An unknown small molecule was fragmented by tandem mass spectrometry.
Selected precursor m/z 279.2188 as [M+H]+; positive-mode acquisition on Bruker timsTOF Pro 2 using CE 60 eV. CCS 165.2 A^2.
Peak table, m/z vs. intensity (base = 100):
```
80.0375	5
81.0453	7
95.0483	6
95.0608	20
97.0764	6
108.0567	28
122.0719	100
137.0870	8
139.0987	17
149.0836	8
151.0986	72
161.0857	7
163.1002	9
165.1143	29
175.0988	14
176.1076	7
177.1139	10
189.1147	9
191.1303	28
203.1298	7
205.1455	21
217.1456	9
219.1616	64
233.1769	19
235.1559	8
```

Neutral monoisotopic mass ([M+H]+): 279.2188 - 1.0073 = 278.2115 Da
How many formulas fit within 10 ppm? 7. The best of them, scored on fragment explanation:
C12H27FN4O2 -1.0 ppm, 32%
C13H31N2O2P -2.8 ppm, 23%
C15H26N4O +3.1 ppm, 90%
C8H23FN10 +8.6 ppm, 36%
Chosen: C15H26N4O. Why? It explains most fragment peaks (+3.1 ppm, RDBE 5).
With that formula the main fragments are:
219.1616 C12H19N4+, loss of C3H8O
191.1303 C10H15N4+, loss of C5H12O
165.1143 C8H13N4+, loss of C7H14O
151.0986 C7H11N4+, loss of C8H16O
122.0719 C6H8N3+, loss of C9H19NO
Fragment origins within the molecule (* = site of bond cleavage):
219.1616 *CC1(*)CCCN(c2ccnc(N(C)C)n2)C1
191.1303 *CCCN(C*)c1ccnc(N(C)C)n1
122.0719 *c1ccnc(N(C)C)n1
Verdict: {1-[2-(dimethylamino)pyrimidin-4-yl]-3-(propan-2-yl)piperidin-3-yl}methanol, formula C15H26N4O, SMILES CC(C)C1(CO)CCCN(c2ccnc(N(C)C)n2)C1.
